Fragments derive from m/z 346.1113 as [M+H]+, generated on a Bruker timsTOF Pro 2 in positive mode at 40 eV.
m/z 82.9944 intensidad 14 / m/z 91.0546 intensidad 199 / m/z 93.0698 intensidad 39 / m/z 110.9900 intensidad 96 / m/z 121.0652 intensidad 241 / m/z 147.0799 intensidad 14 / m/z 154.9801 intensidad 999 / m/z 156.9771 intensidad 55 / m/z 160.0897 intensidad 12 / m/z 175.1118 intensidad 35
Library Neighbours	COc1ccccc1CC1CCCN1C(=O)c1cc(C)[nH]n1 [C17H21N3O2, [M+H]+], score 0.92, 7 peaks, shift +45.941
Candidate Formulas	C18H19NO4S (+1.6 ppm), C16H21F2NOS2 (+2.2 ppm), C13H20ClN5O2S (+4.1 ppm), C15H18ClF2N3O2 (-4.5 ppm), C8H21Cl2N9S (+6.5 ppm); 76 CHNOPSFCl formulas within 10 ppm
Formula	C18H19NO4S
Smiles	COc1ccccc1CC1CCCN1C(=O)c1ccc(C(=O)O)s1
Name	5-{2-[(2-methoxyphenyl)methyl]pyrrolidine-1-carbonyl}thiophene-2-carboxylic acid
